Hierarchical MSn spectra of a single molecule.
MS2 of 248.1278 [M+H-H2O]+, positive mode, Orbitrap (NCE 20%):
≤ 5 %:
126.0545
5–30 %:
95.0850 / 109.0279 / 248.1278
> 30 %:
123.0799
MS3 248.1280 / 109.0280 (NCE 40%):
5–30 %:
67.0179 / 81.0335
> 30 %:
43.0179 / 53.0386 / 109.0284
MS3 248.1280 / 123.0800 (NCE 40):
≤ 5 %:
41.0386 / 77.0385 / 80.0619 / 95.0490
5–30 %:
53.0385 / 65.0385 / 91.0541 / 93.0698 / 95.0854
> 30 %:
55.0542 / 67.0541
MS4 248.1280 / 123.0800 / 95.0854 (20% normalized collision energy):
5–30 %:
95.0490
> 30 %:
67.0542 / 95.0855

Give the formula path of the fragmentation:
C14H18NO3+, minus C8H13NO gives C6H5O2+
C14H18NO3+, minus C6H7NO2 gives C8H11O+, minus CO gives C7H11+
Q: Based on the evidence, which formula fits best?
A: C14H19NO4
Q: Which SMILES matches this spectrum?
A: Cc1occc1C(=O)NC1CCCCCC1C(=O)O
